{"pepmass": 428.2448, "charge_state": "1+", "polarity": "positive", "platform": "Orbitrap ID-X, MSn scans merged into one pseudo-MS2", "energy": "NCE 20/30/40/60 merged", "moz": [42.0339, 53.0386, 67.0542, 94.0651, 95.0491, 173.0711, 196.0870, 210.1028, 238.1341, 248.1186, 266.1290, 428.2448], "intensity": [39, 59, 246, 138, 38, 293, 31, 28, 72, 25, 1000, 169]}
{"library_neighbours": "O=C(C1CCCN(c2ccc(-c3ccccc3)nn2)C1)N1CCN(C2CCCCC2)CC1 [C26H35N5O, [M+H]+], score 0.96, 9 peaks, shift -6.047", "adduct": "[M+H]+", "candidate_formulas": "C15H34FN7O4S (-0.4 ppm), C26H29N5O (+0.7 ppm), C19H35F2NO7 (-1.5 ppm), C14H32F2N9O2P (-2.2 ppm), C16H35F2N7S2 (+2.8 ppm); 34 CHNOPSFCl formulas within 5 ppm", "formula": "C26H29N5O", "rdbe": "15", "smiles": "O=C(C1CCCN(c2ccc(-c3ccccc3)nn2)C1)N1CCN(c2ccccc2)CC1"}
